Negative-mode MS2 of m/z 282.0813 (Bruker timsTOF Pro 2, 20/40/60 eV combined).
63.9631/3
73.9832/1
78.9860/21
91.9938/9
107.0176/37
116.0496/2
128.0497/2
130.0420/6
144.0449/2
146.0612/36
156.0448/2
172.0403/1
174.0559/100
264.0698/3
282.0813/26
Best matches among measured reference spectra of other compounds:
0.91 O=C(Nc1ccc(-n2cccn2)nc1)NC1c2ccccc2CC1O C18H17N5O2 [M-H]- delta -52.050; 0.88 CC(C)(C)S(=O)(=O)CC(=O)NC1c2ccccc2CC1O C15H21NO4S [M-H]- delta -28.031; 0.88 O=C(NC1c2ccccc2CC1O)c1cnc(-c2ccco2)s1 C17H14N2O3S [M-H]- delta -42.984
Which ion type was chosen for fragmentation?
[M-H]-
How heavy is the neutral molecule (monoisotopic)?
283.0878
Q: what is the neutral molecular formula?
C13H17NO4S
Which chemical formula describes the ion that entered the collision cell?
C13H16NO4S-
What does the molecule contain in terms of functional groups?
amide, sulfone, alcohol, benzene ring
In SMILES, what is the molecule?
S(C)(=O)(=O)C(C)C(=O)NC1c2ccccc2CC1O
